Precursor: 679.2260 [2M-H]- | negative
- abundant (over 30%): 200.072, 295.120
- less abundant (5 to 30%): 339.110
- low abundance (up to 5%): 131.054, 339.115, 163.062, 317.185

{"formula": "C17H16N4O4", "smiles": "Cc1c(C(=O)N2Cc3nnc(C)n3CC2C(=O)O)oc2ccccc12", "instrument": "Bruker timsTOF Pro 2", "collision_energy": "40 eV", "ccs": "247.4"}
